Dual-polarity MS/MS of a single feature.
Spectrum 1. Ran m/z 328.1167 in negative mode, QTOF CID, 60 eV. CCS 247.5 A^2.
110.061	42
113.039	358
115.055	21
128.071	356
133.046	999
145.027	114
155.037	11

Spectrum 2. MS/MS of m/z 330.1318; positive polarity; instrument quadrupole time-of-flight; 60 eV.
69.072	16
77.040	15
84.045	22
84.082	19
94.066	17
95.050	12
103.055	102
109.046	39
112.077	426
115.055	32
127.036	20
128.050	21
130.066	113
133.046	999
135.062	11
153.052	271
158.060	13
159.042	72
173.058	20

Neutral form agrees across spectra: 329.1240 from 328.1167 as [M-H]-; 329.1245 from 330.1318 as [M+H]+.
{"formula": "C16H18F3NO3", "fragments": "from the [M+H]+ precursor, 159.042 C8H6F3+, 130.066 C9H8N+, 112.077 C6H10NO+", "smiles": "O=C(CCc1ccccc1C(F)(F)F)NC1CCC(C(=O)O)C1", "name": "rac-(1R,3S)-3-{3-[2-(trifluoromethyl)phenyl]propanamido}cyclopentane-1-carboxylic acid"}
